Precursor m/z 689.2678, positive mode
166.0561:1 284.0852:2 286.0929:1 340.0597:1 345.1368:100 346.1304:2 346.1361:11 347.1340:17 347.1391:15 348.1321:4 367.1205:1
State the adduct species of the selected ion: [2M+H]+
Which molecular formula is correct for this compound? C19H21ClN2O2
Structural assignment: O=C(NCCO)c1cccc(NC2CC(c3ccccc3Cl)C2)c1
Instrument: Bruker timsTOF Pro 2
Which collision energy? 20 eV
Collision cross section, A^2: 255.9
